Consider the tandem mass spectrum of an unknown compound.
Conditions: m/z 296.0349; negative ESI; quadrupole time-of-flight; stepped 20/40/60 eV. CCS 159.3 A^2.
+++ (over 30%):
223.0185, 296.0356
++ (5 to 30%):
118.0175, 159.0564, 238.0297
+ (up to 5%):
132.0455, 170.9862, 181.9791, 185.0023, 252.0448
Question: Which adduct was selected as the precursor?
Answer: [M-H]-
Question: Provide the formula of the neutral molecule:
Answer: C11H11N3O5S
Question: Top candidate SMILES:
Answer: O=C(O)CNS(=O)(=O)c1cnc2onc(C3CC3)c2c1
